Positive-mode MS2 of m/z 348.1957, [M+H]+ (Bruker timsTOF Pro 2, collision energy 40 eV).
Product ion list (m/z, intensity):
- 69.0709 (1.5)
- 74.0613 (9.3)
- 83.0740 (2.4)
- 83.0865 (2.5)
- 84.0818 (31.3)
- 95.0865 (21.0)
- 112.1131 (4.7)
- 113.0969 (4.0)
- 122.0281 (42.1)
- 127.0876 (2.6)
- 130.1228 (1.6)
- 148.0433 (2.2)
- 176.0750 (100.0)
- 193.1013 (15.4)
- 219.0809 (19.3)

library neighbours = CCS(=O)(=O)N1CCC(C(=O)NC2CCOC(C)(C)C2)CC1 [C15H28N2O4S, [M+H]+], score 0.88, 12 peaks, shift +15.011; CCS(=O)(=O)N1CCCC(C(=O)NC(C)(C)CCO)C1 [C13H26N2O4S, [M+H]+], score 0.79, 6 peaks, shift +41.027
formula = C15H29N3O4S
precursor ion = C15H30N3O4S+
fragments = 219.0809 C8H15N2O3S+; 176.0750 C7H14NO2S+; 122.0281 C3H8NO2S+; 113.0969 C7H13O+; 112.1131 C7H14N+; 95.0865 C7H11+; 84.0818 C5H10N+; 74.0613 C3H8NO+
groups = sulfonamide; urea; piperidine
smiles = CCS(=O)(=O)N1CCC(NC(=O)NC2CCOC(C)(C)C2)CC1
